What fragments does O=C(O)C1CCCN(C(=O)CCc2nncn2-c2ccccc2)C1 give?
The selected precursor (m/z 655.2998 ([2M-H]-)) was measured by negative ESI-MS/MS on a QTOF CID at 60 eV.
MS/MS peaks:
122.037:4[C5H4N3O-] 128.071:100[C6H10NO2-] 170.075:3 172.088:22[C10H10N3-] 198.068:20[C11H8N3O-] 283.156:11[C16H19N4O-] 327.145:27[C17H19N4O3-]
